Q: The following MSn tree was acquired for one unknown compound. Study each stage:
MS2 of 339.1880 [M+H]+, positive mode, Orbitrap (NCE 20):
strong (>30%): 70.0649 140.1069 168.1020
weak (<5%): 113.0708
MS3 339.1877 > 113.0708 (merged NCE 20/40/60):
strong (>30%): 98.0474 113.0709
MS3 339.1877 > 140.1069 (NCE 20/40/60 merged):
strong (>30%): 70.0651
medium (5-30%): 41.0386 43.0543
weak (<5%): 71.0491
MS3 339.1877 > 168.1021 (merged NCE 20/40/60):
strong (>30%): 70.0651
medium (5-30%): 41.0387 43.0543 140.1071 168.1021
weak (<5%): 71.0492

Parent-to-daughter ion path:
C18H25F2N2O2+ -(C10H11F2NO)-> C8H14NO+
C18H25F2N2O2+ -(C9H11F2N)-> C9H14NO2+
1. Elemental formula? C18H24F2N2O2
2. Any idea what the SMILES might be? CCN(Cc1c(F)cccc1F)C(=O)C1CCCN1C(=O)C(C)C
